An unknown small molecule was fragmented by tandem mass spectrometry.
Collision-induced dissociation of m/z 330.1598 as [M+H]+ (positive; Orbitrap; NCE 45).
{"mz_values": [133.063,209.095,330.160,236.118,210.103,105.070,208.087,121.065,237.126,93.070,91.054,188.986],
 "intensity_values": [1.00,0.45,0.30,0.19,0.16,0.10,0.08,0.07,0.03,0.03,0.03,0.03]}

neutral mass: 329.1528
precursor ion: C21H20N3O+
fragments: 236.118 C15H14N3+; 210.103 C13H12N3+; 209.095 C13H11N3+; 208.087 C13H10N3+; 133.063 C7H7N3+; 121.065 C8H9O+; 105.070 C8H9+; 93.070 C7H9+
formula: C21H19N3O
rdbe: 14
groups: aniline nitrogen; benzene ring; imidazole
smiles: c1ccc(Nc2nc3ccccc3n2CCOc2ccccc2)cc1
name: N-[1-(2-phenoxyethyl)-1H-benzimidazol-2-yl]-N-phenylamine
